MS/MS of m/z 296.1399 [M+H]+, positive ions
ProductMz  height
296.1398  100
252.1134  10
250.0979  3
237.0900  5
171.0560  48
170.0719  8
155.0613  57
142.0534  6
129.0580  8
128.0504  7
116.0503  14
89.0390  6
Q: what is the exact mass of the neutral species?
295.1321
Possible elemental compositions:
C17H17N3O2 (+1.9 ppm), C12H17F4N3O (+6.3 ppm), C9H22ClN7S (-6.7 ppm), C11H22ClN3O4 (+9.3 ppm); 23 CHNOPSFCl formulas within 10 ppm
Deduce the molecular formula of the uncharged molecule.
C17H17N3O2
Which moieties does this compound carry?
benzene ring; pyridine
Best-matching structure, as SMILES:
CCOCC1(c2nc(-c3cccc4ncccc34)no2)CC1
Instrument:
Bruker timsTOF Pro 2
Which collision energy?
stepped 20/40/60 eV
CCS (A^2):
175.8
